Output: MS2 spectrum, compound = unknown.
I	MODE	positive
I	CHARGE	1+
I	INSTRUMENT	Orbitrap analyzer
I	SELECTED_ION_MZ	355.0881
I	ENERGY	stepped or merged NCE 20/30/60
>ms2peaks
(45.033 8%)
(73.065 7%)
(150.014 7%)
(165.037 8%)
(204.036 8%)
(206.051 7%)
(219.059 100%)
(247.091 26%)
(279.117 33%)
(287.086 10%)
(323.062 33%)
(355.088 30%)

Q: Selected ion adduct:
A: [M+H]+
Q: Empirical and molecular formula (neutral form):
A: C16H19ClN2O3S
Q: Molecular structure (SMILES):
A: n1c(-c2ccc(OC)cc2)csc1N(CCCOC)C(=O)CCl
